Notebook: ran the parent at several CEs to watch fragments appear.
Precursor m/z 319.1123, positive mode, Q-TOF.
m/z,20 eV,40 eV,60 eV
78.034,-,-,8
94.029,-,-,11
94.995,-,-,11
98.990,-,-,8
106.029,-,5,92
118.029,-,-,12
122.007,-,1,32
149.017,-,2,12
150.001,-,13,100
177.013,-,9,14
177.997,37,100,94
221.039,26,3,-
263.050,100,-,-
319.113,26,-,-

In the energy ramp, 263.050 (C12H11N2O3S+) starts as the base peak and 150.001 (C7H4NOS+) ends as it.
adduct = [M+H]+
formula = C16H18N2O3S
smiles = C1CC1CC1COCCN1C(=O)c1csc(-c2ccoc2)n1
